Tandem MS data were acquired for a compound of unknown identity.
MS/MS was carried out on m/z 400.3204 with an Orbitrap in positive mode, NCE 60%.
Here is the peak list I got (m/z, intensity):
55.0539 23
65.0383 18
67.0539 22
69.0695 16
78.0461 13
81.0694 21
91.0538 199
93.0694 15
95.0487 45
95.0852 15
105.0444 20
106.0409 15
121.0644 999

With [M+H]+ as the ion type, we get M = 400.3204 - 1.0073 = 399.3131.
8 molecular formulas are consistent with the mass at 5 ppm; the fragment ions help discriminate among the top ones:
C26H41NO2 -1.5 ppm, 99%
C19H38FN7O +2.3 ppm, 99%
C19H41N7S -3.2 ppm, 24%
Tie-break: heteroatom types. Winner C26H41NO2 (-1.5 ppm, RDBE 7); runner-up C19H38FN7O needs more element kinds.
Observed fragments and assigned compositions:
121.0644 C8H9O+, loss of C18H33NO
95.0487 C6H7O+, loss of C20H35NO
91.0538 C7H7+, loss of C19H35NO2; benzyl/tropylium
Give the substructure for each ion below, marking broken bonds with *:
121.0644 *Cc1cccc(OC)c1
91.0538 *Cc1cccc(*)c1
Predicted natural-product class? Fatty acids > Fatty amides > N-acyl amines
Our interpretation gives (9Z,12Z)-N-(3-Methoxybenzyl)Octadeca-9,12-Dienamide (C26H41NO2): CCCCCC=CCC=CCCCCCCCC(=O)NCc1cccc(OC)c1
